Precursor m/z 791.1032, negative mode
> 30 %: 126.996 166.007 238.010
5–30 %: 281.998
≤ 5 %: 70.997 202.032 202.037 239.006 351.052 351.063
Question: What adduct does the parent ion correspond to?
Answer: [2M-H]-
Question: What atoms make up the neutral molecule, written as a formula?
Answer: C17H17ClN2O5S
Question: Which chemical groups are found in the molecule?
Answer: carboxylic acid, amide, benzene ring, morpholine, thiazole, aryl chloride
Question: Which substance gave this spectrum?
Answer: 4-{2-[(4-chlorophenoxy)methyl]-4-methyl-1,3-thiazole-5-carbonyl}morpholine-3-carboxylic acid
Question: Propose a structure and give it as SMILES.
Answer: Cc1nc(COc2ccc(Cl)cc2)sc1C(=O)N1CCOCC1C(=O)O
Question: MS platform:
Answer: Bruker timsTOF Pro 2
Question: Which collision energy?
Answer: 60 eV
Question: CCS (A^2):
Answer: 261.6
